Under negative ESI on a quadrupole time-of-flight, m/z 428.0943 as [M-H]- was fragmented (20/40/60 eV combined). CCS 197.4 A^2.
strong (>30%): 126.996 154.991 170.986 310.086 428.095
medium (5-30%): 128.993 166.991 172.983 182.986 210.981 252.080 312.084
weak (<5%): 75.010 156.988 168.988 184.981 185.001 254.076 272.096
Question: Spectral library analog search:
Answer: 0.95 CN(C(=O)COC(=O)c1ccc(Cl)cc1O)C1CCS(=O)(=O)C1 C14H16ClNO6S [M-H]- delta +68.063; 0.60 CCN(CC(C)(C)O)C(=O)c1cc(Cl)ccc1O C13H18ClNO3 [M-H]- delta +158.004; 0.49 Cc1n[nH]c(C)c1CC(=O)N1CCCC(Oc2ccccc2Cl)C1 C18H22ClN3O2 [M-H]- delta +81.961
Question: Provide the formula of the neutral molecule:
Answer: C19H24ClNO6S
Question: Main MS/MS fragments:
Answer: 310.086 C15H17ClNO4-, 170.986 C7H4ClO3-, 126.996 C6H4ClO-
Question: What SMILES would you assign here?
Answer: O=C(OCC(=O)N(C1CCCCC1)C1CCS(=O)(=O)C1)c1cc(Cl)ccc1O
